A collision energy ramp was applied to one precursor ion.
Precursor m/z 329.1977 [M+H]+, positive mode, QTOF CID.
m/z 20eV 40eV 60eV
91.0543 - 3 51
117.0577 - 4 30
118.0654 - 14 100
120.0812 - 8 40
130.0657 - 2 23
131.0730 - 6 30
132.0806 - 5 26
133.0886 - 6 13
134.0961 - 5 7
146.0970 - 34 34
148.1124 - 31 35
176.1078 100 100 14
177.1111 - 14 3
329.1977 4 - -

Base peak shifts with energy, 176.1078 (C11H14NO+) first, then 118.0654 (C8H8N+) at the top of the ramp.
fragments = 176.1078 C11H14NO+; 148.1124 C10H14N+; 146.0970 C10H12N+; 133.0886 C9H11N+; 132.0806 C9H10N+; 131.0730 C9H9N+; 130.0657 C9H8N+; 120.0812 C8H10N+
formula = C18H24N4O2
smiles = OC1CC(NCc2ccccc2N2CCOCC2)C1n1cccn1
name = (1R,2R,3S)-3-({[2-(morpholin-4-yl)phenyl]methyl}amino)-2-(1H-pyrazol-1-yl)cyclobutan-1-ol
